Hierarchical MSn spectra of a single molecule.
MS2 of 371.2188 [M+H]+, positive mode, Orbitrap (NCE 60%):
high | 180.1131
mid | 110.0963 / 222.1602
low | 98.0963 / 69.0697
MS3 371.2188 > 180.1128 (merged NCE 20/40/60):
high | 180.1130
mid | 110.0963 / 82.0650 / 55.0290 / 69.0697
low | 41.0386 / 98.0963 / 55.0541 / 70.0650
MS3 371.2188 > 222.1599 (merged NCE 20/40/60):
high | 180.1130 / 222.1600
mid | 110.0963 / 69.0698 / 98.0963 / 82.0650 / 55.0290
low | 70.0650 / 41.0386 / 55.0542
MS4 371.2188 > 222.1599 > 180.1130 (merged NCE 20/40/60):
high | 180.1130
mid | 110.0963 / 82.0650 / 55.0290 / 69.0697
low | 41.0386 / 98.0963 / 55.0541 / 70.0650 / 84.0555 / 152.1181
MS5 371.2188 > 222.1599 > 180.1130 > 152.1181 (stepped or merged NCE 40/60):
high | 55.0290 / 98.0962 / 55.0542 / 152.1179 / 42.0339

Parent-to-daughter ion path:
C19H27N6O2+ -(C10H13N3O)-> C9H14N3O+
C19H27N6O2+ -(C7H7N3O)-> C12H20N3O+ -(C3H6)-> C9H14N3O+ -(CO)-> C8H14N3+
1. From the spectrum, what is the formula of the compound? C19H26N6O2
2. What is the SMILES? Cc1cn2nc(OCC3CCN(Cc4nc(C(C)C)no4)CC3)ccc2n1
